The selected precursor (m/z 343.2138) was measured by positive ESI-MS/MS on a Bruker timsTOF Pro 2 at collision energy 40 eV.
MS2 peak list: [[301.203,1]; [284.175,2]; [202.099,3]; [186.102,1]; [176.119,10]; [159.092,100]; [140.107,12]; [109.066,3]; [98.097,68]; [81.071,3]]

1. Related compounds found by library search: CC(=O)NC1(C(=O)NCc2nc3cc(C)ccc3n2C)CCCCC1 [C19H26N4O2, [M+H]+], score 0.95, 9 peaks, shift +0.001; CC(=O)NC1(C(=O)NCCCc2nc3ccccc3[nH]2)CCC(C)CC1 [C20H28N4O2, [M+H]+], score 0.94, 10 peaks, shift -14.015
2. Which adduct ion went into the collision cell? [M+NH4]+
3. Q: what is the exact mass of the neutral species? 325.1790
4. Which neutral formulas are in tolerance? C12H23N9S (+0.8 ppm), C11H25ClFN7O (+2.0 ppm), C19H23N3O2 (+2.9 ppm), C11H27N5O4S (+4.9 ppm), C12H20FN9O (+7.7 ppm); 27 CHNOPSFCl formulas within 10 ppm
5. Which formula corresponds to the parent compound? C19H23N3O2
6. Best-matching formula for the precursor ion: C19H27N4O2+
7. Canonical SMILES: N1(Cc2cc(-c3ccccc3)on2)CCC2(CC1)CCN(C)C2=O
